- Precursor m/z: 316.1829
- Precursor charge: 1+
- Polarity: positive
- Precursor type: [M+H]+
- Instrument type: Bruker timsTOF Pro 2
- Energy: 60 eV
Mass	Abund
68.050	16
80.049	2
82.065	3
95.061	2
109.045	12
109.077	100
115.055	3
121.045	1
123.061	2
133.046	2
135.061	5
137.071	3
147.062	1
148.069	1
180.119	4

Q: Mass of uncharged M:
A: 315.1747
Q: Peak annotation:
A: 135.061 C9H8F+, 109.045 C7H6F+, 68.050 C4H6N+
Q: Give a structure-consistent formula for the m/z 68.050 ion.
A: C4H6N+
Q: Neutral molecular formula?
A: C18H22FN3O
Q: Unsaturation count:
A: 9
Q: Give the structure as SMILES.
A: Cc1n[nH]c(C)c1CC(=O)N1CCC(c2ccccc2F)CC1
Q: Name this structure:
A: 2-(3,5-dimethyl-1H-pyrazol-4-yl)-1-[4-(2-fluorophenyl)piperidin-1-yl]ethan-1-one
